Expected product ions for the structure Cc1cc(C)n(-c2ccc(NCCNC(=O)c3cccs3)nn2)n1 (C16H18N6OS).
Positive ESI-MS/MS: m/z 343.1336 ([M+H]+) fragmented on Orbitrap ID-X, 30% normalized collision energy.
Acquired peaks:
{"mz": [110.9898, 154.0319, 190.1085, 216.1244, 259.1298, 325.1227, 326.1064, 343.1330], "intensity": [27, 100, 41, 38, 5, 66, 2, 62], "ann": ["C5H3OS+", "C7H8NOS+", "C9H12N5+", "C11H14N5+", "C12H15N6O+", "C16H17N6S+", "C16H16N5OS+", "C16H19N6OS+"]}
